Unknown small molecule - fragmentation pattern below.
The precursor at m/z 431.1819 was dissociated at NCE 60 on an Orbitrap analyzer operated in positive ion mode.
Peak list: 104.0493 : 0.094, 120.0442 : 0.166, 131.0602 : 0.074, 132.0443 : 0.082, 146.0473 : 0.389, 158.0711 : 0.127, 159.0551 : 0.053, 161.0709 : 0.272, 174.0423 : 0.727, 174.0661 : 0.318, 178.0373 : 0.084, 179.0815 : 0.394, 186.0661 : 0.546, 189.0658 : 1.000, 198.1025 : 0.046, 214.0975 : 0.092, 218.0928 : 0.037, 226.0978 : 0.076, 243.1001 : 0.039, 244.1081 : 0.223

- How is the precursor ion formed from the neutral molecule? [M+H]+
- Computed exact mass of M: 430.1753
- Which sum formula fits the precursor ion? C23H23N6O3+
- Base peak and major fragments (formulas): 189.0658 C10H9N2O2+, 186.0661 C10H8N3O+, 174.0661 C9H8N3O+, 174.0423 C9H6N2O2+, 146.0473 C8H6N2O+
- m/z 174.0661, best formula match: C9H8N3O+
- Proposed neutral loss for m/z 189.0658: C13H14N4O
- Formula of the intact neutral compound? C23H22N6O3
- Number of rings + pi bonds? 16
- What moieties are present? amide, methoxy, benzene ring, pyridine, pyrazole
- Identify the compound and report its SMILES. COc1c2ccc(C(=O)N3CC(Cn4nc(-c5cccnc5)ccc4=O)C3)cc2nn1C
